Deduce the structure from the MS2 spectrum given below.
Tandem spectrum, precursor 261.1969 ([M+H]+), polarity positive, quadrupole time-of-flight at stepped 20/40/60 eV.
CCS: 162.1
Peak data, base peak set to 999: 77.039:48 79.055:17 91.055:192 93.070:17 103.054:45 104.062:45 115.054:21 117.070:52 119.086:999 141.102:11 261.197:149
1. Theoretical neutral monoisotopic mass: 260.1889
2. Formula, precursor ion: C16H25N2O+
3. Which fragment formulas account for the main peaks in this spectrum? 119.086 C9H11+, 117.070 C9H9+, 104.062 C8H8+, 91.055 C7H7+, 77.039 C6H5+
4. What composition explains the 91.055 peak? C7H7+
5. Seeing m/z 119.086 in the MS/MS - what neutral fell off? C7H14N2O
6. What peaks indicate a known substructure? 91.055 = benzyl/tropylium; 77.039 = phenyl
7. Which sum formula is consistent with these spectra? C16H24N2O
8. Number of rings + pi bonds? 6
9. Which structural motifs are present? amide, secondary amine, benzene ring
10. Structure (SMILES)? c1(C)cccc(C)c1CNC1CCCCC1C(N)=O
